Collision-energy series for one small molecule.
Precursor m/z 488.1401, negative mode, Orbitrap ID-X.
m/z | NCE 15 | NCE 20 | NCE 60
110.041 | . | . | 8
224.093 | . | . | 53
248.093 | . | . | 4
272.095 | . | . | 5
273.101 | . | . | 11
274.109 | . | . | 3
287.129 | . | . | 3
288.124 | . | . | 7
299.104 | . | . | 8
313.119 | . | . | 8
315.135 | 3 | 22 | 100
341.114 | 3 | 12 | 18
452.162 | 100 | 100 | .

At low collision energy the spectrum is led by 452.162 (C25H19FN7O-); at high energy, 315.135 (C18H15N6-) takes over.
What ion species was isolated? [M+Cl]-. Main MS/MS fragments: 452.162 C25H19FN7O-, 341.114 C19H13N6O-, 315.135 C18H15N6-, 224.093 C12H10N5-. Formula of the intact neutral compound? C25H20FN7O. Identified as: SP-96. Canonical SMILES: Cn1cc(-c2ccc3c(Nc4cccc(NC(=O)Nc5cccc(F)c5)c4)ncnc3c2)cn1.
